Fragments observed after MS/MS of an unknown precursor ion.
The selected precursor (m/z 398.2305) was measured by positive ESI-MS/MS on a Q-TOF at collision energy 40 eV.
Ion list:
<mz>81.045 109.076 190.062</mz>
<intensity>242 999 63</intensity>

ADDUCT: [M+H]+
FORMULA: C20H27N7O2
NAME: 1-[(1-ethyl-1H-pyrazol-4-yl)methyl]-4-{4-methoxy-1-methyl-1H-pyrazolo[3,4-b]pyridine-5-carbonyl}-1,4-diazepane
SMILES: CCn1cc(CN2CCCN(C(=O)c3cnc4c(cnn4C)c3OC)CC2)cn1
